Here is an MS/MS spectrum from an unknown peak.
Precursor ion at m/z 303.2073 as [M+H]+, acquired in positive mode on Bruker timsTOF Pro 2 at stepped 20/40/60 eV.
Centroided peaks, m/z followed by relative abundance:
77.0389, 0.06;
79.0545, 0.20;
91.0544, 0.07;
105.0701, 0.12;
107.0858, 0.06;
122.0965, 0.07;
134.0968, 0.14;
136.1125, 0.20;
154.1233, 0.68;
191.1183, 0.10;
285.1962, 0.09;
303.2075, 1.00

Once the [M+H]+ adduct is accounted for, M = 303.2073 - 1.0073 = 302.2000 Da.
Exam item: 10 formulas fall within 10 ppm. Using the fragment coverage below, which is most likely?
C11H26N8S -0.3 ppm, 52%
C15H27FN2O3 -1.8 ppm, 67%
C18H26N2O2 +2.0 ppm, 100%
C11H23FN8O +7.1 ppm, 90%
C15H30N2O2S -9.2 ppm, 67%
Formula C18H26N2O2 matches the most product ion signal (+2.0 ppm, 7 rings plus double bonds).
Taking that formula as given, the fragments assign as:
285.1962 C18H25N2O+, loss of water (H2O)
191.1183 C11H15N2O+, loss of C7H12O
154.1233 C9H16NO+, loss of C9H11NO
136.1125 C9H14N+, loss of C9H13NO2
134.0968 C9H12N+, loss of C9H15NO2
105.0701 C8H9+, loss of C10H18N2O2
79.0545 C6H7+, loss of C12H20N2O2
Interpreted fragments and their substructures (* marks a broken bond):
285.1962 *CC12CCC(CC1)CN2CC(=O)Nc1ccc(C)cc1C
191.1183 *CN(*)CC(=O)Nc1ccc(C)cc1C
154.1233 *CN1CC2CCC1(CO)CC2
136.1125 *CN1CC2CCC1(C*)CC2
Formula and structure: C18H26N2O2; Cc1ccc(NC(=O)CN2CC3CCC2(CO)CC3)c(C)c1
